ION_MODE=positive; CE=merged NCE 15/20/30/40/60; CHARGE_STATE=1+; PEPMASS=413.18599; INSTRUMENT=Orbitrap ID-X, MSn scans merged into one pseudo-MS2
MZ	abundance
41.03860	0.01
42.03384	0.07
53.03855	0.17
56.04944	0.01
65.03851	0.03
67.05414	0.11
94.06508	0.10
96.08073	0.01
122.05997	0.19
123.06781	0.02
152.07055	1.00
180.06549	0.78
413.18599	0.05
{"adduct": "[M+H]+", "formula": "C18H28N4O5S", "groups": "amide; sulfonamide; pyridine; pyrrolidine", "smiles": "Cc1cc(=O)c(OCC(=O)N2CCCN(S(=O)(=O)N3CCCC3)CC2)cn1C"}
